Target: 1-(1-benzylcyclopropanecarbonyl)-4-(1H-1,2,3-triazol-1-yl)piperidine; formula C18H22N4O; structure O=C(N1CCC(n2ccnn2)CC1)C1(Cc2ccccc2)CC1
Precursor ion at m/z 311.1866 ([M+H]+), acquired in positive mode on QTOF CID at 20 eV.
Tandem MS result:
84.0811 -> 35 "C5H10N+" | 110.0604 -> 21 "C6H8NO+" | 117.0705 -> 30 "C9H9+" | 131.0860 -> 235 "C10H11+" | 153.1138 -> 26 "C7H13N4+" | 159.0811 -> 1000 "C11H11O+" | 242.1546 -> 131 "C16H20NO+" | 311.1875 -> 151 "C18H23N4O+"
